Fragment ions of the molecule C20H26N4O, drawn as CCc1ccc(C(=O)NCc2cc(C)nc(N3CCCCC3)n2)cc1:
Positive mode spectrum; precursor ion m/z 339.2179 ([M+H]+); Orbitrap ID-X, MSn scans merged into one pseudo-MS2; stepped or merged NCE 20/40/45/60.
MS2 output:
# m/z	I
51.0229	12
53.0385	5
65.0385	4
77.0384	39
79.0541	59
95.0490	32
103.0541	32
105.0446	9
105.0697	15
123.0801	13
133.0645	100
133.0756	23
162.1024	8
190.1337	16
206.1525	8
339.2175	87
